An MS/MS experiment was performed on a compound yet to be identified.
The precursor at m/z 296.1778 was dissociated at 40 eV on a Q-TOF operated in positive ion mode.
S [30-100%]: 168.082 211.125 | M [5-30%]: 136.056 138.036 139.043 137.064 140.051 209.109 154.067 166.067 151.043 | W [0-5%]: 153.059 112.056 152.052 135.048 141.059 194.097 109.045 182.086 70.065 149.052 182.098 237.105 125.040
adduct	[M+H]+
formula	C15H22FN3O2
smiles	CCC(N)C(=O)N1CCN(c2ccc(F)cc2OC)CC1
